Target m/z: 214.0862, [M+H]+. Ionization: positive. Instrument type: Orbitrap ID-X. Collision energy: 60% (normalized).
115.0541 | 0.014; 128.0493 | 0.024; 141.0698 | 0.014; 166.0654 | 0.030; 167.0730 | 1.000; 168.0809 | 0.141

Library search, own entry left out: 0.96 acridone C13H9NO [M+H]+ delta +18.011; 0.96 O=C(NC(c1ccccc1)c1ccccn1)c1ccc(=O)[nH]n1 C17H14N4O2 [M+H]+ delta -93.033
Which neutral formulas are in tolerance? C13H11NO2 (-0.3 ppm), C5H15N3O4S (+2.8 ppm), C7H17Cl2N3 (-4.8 ppm); 7 CHNOPSFCl formulas within 5 ppm
Based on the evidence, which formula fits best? C13H11NO2
Annotate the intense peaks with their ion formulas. 168.0809 C12H10N+, 167.0730 C12H9N+
Which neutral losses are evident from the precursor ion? CH2O2 (formic acid (or H2O + CO)) to 168.0809
Annotated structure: O=C(O)c1nc2ccccc2cc1C1CC1
